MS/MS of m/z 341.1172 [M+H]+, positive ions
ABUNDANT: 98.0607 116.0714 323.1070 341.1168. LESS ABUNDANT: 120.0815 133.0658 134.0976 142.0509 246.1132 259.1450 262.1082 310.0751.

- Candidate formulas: C15H17F5O3 (+0.4 ppm), C15H20N2O5S (+1.9 ppm), C18H25ClS2 (+3.8 ppm); 83 CHNOPSFCl formulas within 10 ppm
- MolecularFormula: C15H20N2O5S
- Assign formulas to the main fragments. 323.1070 C15H19N2O4S+; 116.0714 C5H10NO2+; 98.0607 C5H8NO+
- Which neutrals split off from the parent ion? H2O (water) to 323.1070
- What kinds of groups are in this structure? carboxylic acid; amide; sulfonamide; benzene ring; pyrrolidine
- What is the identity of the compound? 1-{3-[4-(methylsulfamoyl)phenyl]propanoyl}pyrrolidine-3-carboxylic acid
- Structure, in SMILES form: CNS(=O)(=O)c1ccc(CCC(=O)N2CCC(C(=O)O)C2)cc1
- Which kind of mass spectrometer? Bruker timsTOF Pro 2
- Collision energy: stepped 20/40/60 eV
- Collision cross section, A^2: 170.8
